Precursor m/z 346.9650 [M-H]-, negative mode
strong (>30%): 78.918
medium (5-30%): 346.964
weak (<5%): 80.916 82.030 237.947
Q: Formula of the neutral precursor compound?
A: C12H8BrF3N2O2
Q: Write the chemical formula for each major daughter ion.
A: 78.918 Br-
Q: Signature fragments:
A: 78.918 = bromide
Q: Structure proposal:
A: C(C(=O)Nc1cc(C(F)(F)F)ccc1Br)c1ccon1
Q: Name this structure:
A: N-[2-bromo-5-(trifluoromethyl)phenyl]-2-(1,2-oxazol-3-yl)acetamide
Q: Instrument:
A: Bruker timsTOF Pro 2
Q: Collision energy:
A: 20/40/60 eV combined
Q: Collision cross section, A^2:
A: 170.7
